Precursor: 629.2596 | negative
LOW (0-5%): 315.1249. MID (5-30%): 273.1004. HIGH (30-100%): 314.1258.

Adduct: [2M-H]-
Formula: C15H17N5O3
Smiles: Cc1noc(C(NC(=O)c2cc(C#N)c[nH]2)C2CCOCC2)n1
Instrument: Bruker timsTOF Pro 2
Collision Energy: 20 eV
Ccs: 239.6
